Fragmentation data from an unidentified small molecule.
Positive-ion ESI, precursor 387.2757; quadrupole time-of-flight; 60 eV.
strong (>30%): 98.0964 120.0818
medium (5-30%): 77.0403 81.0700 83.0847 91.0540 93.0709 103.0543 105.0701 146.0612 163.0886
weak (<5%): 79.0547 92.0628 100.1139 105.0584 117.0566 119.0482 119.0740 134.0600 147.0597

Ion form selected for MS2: [M+H]+. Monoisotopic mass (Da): 386.2682. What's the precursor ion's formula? C22H35N4O2+. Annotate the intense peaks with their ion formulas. 163.0886 C9H11N2O+; 146.0612 C9H8NO+; 120.0818 C8H10N+; 103.0543 C8H7+; 98.0964 C6H12N+; 93.0709 C7H9+; 91.0540 C7H7+; 81.0700 C6H9+. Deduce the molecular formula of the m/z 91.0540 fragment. C7H7+. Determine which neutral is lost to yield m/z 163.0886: C13H24N2O. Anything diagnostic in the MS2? 91.0540 = benzyl/tropylium; 77.0403 = phenyl. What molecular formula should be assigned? C22H34N4O2. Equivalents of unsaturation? 8. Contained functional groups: urea; benzene ring. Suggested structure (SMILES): O=C(NCc1cccc(CNC(=O)NC2CCCCC2)c1)NC1CCCCC1.
